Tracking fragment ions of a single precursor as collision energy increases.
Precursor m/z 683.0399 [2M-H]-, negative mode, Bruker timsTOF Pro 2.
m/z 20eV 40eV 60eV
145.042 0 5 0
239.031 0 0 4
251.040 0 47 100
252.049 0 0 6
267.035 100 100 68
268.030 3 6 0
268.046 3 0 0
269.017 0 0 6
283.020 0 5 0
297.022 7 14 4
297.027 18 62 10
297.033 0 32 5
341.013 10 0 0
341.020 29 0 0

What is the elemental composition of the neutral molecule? C15H10N4O2S2. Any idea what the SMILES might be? c1ccc(-c2nc3c4ccccc4nc(SCC(=O)O)n3n2)s1.
